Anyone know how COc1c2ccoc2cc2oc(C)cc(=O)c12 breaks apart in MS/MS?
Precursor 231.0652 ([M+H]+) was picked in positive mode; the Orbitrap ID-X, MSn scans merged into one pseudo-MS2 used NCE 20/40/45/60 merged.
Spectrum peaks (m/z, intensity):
92.0256 = 10%, 120.0206 = 11%, 131.0491 = 11%, 132.0570 = 9%, 160.0519 = 13%, 187.0391 = 11%, 216.0419 = 100%, 231.0653 = 43%
